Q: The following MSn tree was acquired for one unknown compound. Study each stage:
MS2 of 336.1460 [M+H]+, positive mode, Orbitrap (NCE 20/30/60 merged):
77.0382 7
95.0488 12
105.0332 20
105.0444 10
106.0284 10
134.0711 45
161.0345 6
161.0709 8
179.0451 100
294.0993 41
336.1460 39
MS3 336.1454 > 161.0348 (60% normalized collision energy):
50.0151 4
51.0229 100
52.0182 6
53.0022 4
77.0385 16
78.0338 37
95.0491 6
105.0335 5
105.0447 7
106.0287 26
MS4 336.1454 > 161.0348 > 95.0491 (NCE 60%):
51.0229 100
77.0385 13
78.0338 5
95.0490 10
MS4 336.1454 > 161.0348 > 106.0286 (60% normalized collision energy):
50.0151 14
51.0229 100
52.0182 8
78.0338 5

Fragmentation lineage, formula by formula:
C18H18N5O2+ -(C10H13N3)-> C8H5N2O2+ -(C2HNO)-> C6H4NO+
What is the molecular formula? C18H17N5O2. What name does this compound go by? 5-(furan-2-yl)-N-[1-(propan-2-yl)-1H-indazol-6-yl]-1H-pyrazole-3-carboxamide. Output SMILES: CC(C)n1ncc2ccc(NC(=O)c3cc(-c4ccco4)[nH]n3)cc21.
